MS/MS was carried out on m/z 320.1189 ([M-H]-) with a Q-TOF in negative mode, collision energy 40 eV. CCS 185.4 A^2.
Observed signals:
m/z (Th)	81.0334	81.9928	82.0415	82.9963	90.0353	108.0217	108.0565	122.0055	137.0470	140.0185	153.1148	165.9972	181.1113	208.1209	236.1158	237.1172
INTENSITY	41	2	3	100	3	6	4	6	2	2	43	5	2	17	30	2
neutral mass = 321.1259
fragments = 236.1158 C10H14N5O2-; 208.1209 C9H14N5O-; 153.1148 C7H13N4-; 108.0217 C4H2N3O-; 82.9963 C4H3S-
formula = C14H19N5O2S
groups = amide, tertiary amine, thiophene, pyrazole
smiles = CN(C)CCn1ccc(NC(=O)CNC(=O)c2cccs2)n1
